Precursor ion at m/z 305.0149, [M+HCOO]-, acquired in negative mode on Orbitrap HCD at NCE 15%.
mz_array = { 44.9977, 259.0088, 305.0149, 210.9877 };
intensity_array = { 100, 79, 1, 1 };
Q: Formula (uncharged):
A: C9H13BrN2O2
Q: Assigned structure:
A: Cc1nc(NC(CO)CO)ccc1Br
Q: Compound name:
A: 2-[(5-bromo-6-methylpyridin-2-yl)amino]propane-1,3-diol
